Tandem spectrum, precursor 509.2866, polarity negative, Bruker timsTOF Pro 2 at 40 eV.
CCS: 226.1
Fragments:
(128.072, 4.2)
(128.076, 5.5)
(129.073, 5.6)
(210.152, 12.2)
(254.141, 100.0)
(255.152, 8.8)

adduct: [2M-H]-
neutral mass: 255.1471
fragments: 254.141 C13H20NO4-; 210.152 C12H20NO2-; 128.072 C6H10NO2-
formula: C13H21NO4
smiles: CC1(C(=O)O)CCN(C(=O)CC2CCOCC2)C1
name: 3-methyl-1-[2-(oxan-4-yl)acetyl]pyrrolidine-3-carboxylic acid
